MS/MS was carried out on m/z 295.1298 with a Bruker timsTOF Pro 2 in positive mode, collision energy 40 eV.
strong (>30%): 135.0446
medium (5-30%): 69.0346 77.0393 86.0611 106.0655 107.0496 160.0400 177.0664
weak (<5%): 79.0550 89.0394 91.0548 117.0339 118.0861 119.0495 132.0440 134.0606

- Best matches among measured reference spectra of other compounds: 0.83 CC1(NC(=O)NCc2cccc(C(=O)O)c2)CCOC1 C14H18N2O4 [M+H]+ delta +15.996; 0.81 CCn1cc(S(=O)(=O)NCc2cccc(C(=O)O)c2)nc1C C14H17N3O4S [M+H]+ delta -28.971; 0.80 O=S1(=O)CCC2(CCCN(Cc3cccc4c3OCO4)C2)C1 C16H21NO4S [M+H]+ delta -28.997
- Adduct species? [M+H]+
- Mass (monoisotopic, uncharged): 294.1216
- Determine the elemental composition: C14H18N2O5
- What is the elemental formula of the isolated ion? C14H19N2O5+
- Main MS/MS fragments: 177.0664 C9H9N2O2+; 160.0400 C9H6NO2+; 135.0446 C8H7O2+; 107.0496 C7H7O+; 106.0655 C7H8N+; 86.0611 C4H8NO+; 77.0393 C6H5+; 69.0346 C4H5O+
- Resolved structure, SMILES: COC1COCC1NC(=O)NCc1cccc(C(=O)O)c1
